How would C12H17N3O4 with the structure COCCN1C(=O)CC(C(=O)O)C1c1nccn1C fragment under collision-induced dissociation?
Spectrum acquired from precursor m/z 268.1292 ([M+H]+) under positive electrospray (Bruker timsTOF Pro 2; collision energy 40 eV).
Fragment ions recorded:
         mass    norm. int.    assignment
      80.0502         0.047        C5H6N+
      82.0660         0.283        C5H8N+
      83.0611         0.659       C4H7N2+
     106.0532         0.061       C6H6N2+
     107.0612         0.058       C6H7N2+
     110.0607         0.428       C6H8NO+
     114.0920         0.132      C6H12NO+
     119.0606         0.182       C7H7N2+
     120.0690         0.138       C7H8N2+
     121.0768         1.000       C7H9N2+
     147.0555         0.084      C8H7N2O+
     147.0796         0.092
     148.0872         0.075      C8H10N3+
     149.0717         0.154      C8H9N2O+
     165.0665         0.339     C8H9N2O2+
     174.1036         0.033     C10H12N3+
     190.0978         0.032    C10H12N3O+
     192.1141         0.216    C10H14N3O+
     193.0620         0.089     C9H9N2O3+
     236.1037         0.103   C11H14N3O3+
Collision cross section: 155.5
